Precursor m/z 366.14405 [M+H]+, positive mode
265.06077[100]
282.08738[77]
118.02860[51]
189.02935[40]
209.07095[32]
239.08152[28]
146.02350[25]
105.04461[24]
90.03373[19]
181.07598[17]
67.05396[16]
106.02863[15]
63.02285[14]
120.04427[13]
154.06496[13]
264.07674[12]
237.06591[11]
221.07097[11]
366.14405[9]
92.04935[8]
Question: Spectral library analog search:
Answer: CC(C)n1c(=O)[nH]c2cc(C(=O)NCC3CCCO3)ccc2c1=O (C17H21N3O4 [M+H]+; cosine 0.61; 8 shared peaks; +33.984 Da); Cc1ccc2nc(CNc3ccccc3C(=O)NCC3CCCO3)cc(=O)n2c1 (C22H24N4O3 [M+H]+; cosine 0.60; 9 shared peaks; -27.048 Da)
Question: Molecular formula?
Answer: C20H19N3O4
Question: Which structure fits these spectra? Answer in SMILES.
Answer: O=C(NC(CO)C1CC1)c1ccc2c(=O)n(-c3ccccc3)c(=O)[nH]c2c1
Question: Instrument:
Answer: Orbitrap ID-X, MSn scans merged into one pseudo-MS2
Question: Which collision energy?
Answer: NCE 20/30/40/60 merged
